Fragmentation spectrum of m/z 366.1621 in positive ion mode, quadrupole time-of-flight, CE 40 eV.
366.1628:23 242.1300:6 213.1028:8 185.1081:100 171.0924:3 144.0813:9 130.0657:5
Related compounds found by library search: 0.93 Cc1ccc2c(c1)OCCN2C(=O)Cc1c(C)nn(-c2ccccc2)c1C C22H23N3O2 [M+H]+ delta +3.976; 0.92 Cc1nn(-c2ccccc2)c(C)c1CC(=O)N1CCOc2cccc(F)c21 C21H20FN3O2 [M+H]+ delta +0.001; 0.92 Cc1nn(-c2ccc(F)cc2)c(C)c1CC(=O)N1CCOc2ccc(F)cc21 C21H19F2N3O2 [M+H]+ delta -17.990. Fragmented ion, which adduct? [M+H]+. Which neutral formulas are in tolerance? C15H28ClN3O3S (+2.3 ppm), C21H20FN3O2 (+2.4 ppm), C15H28ClF4NS (-5.2 ppm), C11H24FN9S2 (-8.7 ppm); 71 CHNOPSFCl formulas within 10 ppm. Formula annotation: C21H20FN3O2. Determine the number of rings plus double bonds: 13. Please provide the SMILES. Cc1nn(-c2ccccc2)c(C)c1CC(=O)N1CCOc2ccc(F)cc21.
